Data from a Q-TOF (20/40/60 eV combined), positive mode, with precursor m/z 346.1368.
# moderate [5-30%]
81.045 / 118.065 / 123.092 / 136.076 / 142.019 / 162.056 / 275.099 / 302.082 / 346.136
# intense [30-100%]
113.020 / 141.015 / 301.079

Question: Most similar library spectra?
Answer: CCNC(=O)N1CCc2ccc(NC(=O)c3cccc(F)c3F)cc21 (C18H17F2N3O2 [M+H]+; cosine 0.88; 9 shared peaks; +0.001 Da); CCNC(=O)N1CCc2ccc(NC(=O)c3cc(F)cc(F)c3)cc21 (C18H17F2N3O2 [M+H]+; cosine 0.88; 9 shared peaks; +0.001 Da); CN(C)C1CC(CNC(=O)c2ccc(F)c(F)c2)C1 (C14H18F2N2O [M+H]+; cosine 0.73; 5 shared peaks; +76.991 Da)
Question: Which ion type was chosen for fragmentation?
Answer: [M+H]+
Question: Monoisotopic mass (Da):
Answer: 345.1289
Question: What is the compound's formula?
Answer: C18H17F2N3O2
Question: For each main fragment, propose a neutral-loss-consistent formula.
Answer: 301.079 C16H11F2N2O2+; 275.099 C15H13F2N2O+; 141.015 C7H3F2O+; 113.020 C6H3F2+; 81.045 C4H5N2+
Question: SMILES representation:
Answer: C(=O)(NCC)N1CCc2ccc(NC(=O)c3ccc(F)c(F)c3)cc21
